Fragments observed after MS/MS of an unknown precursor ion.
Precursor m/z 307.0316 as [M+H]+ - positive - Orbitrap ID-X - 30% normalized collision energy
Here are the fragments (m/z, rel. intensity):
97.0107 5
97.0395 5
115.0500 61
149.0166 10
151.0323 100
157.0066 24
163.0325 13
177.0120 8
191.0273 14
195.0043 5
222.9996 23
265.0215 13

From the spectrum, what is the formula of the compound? C12H10N4O2S2
What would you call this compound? N-(1,3-benzothiazol-2-yl)-2-[(5-methyl-1,3,4-oxadiazol-2-yl)sulfanyl]acetamide
Molecular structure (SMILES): c12ccccc1nc(NC(=O)CSc1nnc(C)o1)s2
